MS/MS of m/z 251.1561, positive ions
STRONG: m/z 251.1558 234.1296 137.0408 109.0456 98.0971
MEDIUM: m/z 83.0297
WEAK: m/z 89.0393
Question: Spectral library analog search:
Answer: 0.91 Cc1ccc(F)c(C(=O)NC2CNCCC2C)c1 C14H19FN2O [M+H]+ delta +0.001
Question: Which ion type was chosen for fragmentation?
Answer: [M+H]+
Question: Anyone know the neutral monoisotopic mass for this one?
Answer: 250.1481
Question: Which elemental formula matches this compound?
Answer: C14H19FN2O
Question: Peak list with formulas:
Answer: 234.1296 C14H17FNO+; 137.0408 C8H6FO+; 109.0456 C7H6F+; 98.0971 C6H12N+
Question: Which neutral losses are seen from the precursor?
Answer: H3N (ammonia) to 234.1296
Question: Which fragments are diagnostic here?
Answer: 109.0456 = fluorobenzyl
Question: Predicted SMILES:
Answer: Cc1ccc(C(=O)NC2CNCCC2C)cc1F
Question: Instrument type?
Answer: Bruker timsTOF Pro 2
Question: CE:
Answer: 20/40/60 eV combined
Question: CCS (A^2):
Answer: 159.6
